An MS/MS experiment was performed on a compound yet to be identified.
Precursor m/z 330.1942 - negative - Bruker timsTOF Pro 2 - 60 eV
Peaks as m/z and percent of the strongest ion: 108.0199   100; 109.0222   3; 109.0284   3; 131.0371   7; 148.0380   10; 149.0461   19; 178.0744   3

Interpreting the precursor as [M-H]- gives M = 330.1942 + 1.0073, i.e. 331.2015 Da.
Formula: C17H25N5O2, +2.0 ppm, RDBE 8 (one of 16 candidates at 10 ppm).
Explaining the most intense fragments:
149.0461 C6H5N4O-, loss of C11H19NO
131.0371 C6H3N4-, loss of C11H21NO2
Structural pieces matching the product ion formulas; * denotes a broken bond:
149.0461 *Cc1nnc2c(=O)[nH]ccn12
The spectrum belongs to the C17H25N5O2 compound n1nc2c(=O)[nH]ccn2c1CCNC(=O)CCCC1CCCCC1.
